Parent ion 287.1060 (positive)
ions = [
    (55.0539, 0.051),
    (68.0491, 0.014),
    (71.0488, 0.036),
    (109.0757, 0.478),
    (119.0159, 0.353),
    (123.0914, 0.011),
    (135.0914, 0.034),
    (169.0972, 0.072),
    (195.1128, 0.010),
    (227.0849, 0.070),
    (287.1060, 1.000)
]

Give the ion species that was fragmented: [M+H]+. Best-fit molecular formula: C12H18N2O4S. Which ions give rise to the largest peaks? 227.0849 C10H15N2O2S+; 169.0972 C8H13N2O2+; 135.0914 C8H11N2+; 119.0159 C4H7O2S+; 109.0757 C6H9N2+; 55.0539 C4H7+. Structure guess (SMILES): Cc1nn(C2CCS(=O)(=O)C2)c(C)c1CCC(=O)O. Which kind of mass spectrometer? Orbitrap ID-X. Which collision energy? NCE 15/20/60 merged.
